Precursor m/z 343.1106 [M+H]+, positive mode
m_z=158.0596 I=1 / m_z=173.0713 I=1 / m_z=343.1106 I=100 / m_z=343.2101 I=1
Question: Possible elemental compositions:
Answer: C10H22N4O5S2 (+0.5 ppm), C13H25Cl2N2O2P (+0.7 ppm), C18H18N2O3S (-1.4 ppm), C11H12F6N6 (+1.6 ppm), C26H14O (-3.3 ppm); 47 CHNOPSFCl formulas within 5 ppm
Question: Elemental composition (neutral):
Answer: C18H18N2O3S
Question: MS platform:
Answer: Orbitrap ID-X
Question: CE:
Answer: NCE 20
